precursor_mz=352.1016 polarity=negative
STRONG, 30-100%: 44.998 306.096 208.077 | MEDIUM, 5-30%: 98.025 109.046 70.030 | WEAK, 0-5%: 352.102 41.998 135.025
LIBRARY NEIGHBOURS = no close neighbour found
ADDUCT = [M+HCOO]-
NEUTRAL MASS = 307.1042
FORMULA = C16H18FNO2S
SMILES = CC(O)(CNC(=O)Cc1ccc(F)cc1)Cc1ccsc1
NAME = 2-(4-fluorophenyl)-N-{2-hydroxy-2-[(thiophen-3-yl)methyl]propyl}acetamide
INSTRUMENT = Orbitrap ID-X
COLLISION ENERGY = merged NCE 15/20/60
